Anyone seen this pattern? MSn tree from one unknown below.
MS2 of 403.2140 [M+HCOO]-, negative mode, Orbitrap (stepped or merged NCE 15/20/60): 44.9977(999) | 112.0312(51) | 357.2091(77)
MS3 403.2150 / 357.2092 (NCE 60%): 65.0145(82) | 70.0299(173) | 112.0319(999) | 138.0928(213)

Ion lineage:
C21H28FN4O3-, minus CH2O2 gives C20H26FN4O-
Formula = C20H27FN4O
Smiles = O=C(NC12CCCC1N(c1cc(F)ncn1)CCC2)C1CC2CCCC21
